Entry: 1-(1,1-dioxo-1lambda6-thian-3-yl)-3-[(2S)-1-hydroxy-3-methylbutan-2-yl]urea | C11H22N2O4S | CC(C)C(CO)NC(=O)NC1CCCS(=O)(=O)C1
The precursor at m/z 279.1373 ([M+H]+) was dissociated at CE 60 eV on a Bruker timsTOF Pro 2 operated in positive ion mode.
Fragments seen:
65.0405 [2]
67.0559 [17] C5H7+
69.0708 [6] C5H9+
70.0680 [2]
85.0110 [9] C4H5S+
86.0975 [2] C5H12N+
89.0058 [3] C3H5OS+
97.0119 [6]
105.0374 [4] C4H9OS+
133.0328 [100] C5H9O2S+
150.0594 [12] C5H12NO2S+
